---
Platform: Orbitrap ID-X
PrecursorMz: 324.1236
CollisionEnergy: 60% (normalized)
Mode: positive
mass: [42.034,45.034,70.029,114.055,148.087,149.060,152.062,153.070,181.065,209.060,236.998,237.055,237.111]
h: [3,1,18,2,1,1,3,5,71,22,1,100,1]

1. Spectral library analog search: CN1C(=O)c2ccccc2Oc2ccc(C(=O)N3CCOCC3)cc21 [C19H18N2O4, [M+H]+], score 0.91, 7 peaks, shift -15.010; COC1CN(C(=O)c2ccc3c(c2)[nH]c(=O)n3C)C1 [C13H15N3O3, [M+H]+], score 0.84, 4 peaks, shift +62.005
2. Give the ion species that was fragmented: [M+H]+
3. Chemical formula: C19H17NO4
4. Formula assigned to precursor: C19H18NO4+
5. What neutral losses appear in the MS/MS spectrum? C4H9NO (morpholine) to 237.055
6. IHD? 12
7. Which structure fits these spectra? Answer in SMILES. O=C(c1c(-c2ccccc2)oc2ccc(O)cc12)N1CCOCC1
